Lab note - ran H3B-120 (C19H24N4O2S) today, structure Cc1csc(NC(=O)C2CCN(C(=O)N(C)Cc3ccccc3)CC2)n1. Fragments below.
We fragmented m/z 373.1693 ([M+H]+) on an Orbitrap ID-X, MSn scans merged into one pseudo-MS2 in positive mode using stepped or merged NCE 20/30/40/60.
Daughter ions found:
[84.081 (100), 112.076 (96), 91.054 (81), 55.054 (53), 56.049 (39), 65.039 (34), 61.011 (29), 141.012 (24), 252.081 (12), 94.065 (11), 67.054 (9), 42.034 (9), 115.032 (9), 44.979 (6), 231.059 (6), 79.021 (5), 73.011 (4)]
